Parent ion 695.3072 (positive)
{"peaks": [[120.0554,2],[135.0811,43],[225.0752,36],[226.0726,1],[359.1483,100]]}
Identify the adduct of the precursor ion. [2M+Na]+
Enter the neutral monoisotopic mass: 336.1586
Molecular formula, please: C19H20N4O2
Identify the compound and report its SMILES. COc1ccc(C(C)N(C)C(=O)c2cnn(-c3ccccc3)n2)cc1
Name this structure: N-[1-(4-methoxyphenyl)ethyl]-N-methyl-2-phenyl-2H-1,2,3-triazole-4-carboxamide
Instrument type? Bruker timsTOF Pro 2
Which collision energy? 60 eV
Collision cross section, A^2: 267.8
